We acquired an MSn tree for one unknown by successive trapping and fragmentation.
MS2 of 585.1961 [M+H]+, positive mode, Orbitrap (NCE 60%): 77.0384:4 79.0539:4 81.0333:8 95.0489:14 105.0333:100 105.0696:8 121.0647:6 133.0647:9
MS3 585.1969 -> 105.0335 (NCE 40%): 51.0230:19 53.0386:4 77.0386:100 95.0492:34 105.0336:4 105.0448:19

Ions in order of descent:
C30H33O12+ -(C23H28O11)-> C7H5O+
- Give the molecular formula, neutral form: C30H32O12
- Class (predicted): Terpene glycosides
- Metabolite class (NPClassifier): Terpenoids > Monoterpenoids > Pinane monoterpenoids
- Name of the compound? Benzoylpaeoniflorin
- Candidate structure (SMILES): O=C(OCC1OC(OC23CC4C5(O)CC2(C)OC(O5)C43COC(=O)c2ccccc2)C(O)C(O)C1O)c1ccccc1
